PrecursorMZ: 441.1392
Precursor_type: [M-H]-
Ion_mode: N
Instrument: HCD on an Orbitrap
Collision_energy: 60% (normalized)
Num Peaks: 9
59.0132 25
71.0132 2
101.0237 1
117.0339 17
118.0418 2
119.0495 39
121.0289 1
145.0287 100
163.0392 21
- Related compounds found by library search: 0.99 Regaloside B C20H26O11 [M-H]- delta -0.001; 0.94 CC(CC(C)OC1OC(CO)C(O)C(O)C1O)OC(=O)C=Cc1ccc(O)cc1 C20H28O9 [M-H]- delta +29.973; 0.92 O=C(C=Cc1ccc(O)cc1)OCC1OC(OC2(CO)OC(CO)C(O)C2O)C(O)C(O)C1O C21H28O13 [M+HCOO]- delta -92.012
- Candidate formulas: C20H26O11 (-2.3 ppm), C16H22F4N4O6 (-2.4 ppm), C19H25Cl2FN6O (+3.1 ppm); 125 CHNOPSFCl formulas within 5 ppm
- What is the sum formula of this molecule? C20H26O11
- Key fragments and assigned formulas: 145.0287 C9H5O2-, 119.0495 C8H7O-, 59.0132 C2H3O2-
- Any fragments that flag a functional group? 163.0392 = coumarate; 59.0132 = acetate or sugar cross-ring ion
- Based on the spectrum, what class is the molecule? Lipids and lipid-like molecules / Glycerolipids
- Predicted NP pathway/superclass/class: Shikimates and Phenylpropanoids > Phenylpropanoids (C6-C3)
- Resolved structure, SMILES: CC(=O)OCC(COC1OC(CO)C(O)C(O)C1O)OC(=O)C=Cc1ccc(O)cc1
- Which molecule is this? Regaloside I
- In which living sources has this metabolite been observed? Lilium auratum
